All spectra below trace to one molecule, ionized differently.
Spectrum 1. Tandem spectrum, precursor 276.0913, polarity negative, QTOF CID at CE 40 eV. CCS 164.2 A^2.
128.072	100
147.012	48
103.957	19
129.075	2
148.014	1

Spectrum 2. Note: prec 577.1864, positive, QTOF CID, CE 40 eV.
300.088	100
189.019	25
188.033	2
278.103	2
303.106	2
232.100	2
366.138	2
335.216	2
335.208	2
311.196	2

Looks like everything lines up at 277.0986 from 276.0913 as [M-H]-; 277.0986 from 577.1864 as [2M+Na]+ neutral.
formula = C11H19NO5S
fragments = from the [M-H]- precursor, 147.012 C5H7O3S-; 128.072 C6H10NO2-; 103.957 C2O3S-
smiles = CC(C)S(=O)(=O)CC(=O)NC1(C(=O)O)CCCC1
